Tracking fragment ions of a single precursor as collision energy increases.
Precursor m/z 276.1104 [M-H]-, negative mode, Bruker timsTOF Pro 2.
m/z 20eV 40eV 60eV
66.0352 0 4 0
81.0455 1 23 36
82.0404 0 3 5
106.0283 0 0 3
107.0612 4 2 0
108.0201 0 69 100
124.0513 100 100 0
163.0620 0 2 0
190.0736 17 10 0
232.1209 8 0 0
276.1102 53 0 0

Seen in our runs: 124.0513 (C5H6N3O-) tops the low-energy scan, 108.0201 (C4H2N3O-) tops the high-energy scan.
1. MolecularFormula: C12H15N5O3
2. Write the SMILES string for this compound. Cn1cc(C(=O)Nc2ccn(C(C)(C)C(=O)O)n2)cn1
3. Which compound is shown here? 2-methyl-2-[3-(1-methyl-1H-pyrazole-4-amido)-1H-pyrazol-1-yl]propanoic acid
